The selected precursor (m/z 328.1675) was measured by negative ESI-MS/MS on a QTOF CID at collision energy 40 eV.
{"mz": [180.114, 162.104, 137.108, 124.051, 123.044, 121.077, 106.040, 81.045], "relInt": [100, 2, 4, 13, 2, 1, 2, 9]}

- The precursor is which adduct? [M-H]-
- Molecular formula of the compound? C18H23N3O3
- Best-matching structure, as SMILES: Cc1c(C(=O)NCC(C(=O)O)c2ccccc2)cnn1C(C)(C)C
